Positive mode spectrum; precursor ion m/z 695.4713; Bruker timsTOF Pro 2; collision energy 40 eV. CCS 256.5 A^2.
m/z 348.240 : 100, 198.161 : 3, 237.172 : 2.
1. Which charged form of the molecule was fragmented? [2M+H]+
2. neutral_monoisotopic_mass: 347.2321
3. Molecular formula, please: C18H29N5O2
4. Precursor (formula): C36H59N10O4+
5. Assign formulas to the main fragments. 348.240 C18H30N5O2+
6. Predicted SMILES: C1CN(C2CCCCNC2=O)CCN1C(=O)CCc1c(C)n[nH]c1C
